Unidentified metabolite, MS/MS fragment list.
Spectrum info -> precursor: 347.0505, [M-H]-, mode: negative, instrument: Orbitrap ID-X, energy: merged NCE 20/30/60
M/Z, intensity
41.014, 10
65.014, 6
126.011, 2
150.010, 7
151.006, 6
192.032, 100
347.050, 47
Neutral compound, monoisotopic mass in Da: 348.0589. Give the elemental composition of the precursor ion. C16H10ClF2N4O-. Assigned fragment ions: 65.014 C3HN2-. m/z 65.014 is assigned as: C3HN2-. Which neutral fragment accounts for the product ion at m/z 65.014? C13H9ClF2N2O. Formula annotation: C16H11ClF2N4O. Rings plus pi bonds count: 12. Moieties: amide, benzene ring, aryl fluoride, aryl chloride. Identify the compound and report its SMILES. Cc1nc(C(=O)Nc2cc(F)cc(F)c2)nn1-c1cccc(Cl)c1.
